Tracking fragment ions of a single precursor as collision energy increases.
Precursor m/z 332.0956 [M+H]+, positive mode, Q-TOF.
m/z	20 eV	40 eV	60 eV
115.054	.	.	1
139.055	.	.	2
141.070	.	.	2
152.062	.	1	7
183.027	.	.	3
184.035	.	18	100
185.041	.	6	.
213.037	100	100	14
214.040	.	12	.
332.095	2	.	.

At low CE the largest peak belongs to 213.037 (C13H9OS+); by high CE, 184.035 (C12H8S+) is largest.
{"fragments": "213.037 C13H9OS+, 184.035 C12H8S+", "formula": "C17H17NO4S", "smiles": "CC(O)(CNC(=O)c1ccccc1Sc1ccccc1)C(=O)O", "name": "2-hydroxy-2-methyl-3-{[2-(phenylsulfanyl)phenyl]formamido}propanoic acid"}
